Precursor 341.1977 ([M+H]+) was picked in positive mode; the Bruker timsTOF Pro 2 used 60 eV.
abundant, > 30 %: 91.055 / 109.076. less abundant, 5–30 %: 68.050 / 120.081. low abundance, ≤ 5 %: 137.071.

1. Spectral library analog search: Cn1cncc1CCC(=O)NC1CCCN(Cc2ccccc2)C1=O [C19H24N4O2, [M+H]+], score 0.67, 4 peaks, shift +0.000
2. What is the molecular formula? C19H24N4O2
3. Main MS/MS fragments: 120.081 C8H10N+; 109.076 C6H9N2+; 91.055 C7H7+
4. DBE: 10
5. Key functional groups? amide, lactam, benzene ring, pyrazole
6. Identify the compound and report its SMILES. Cc1n[nH]c(C)c1CC(=O)N(C)C1CCN(Cc2ccccc2)C1=O
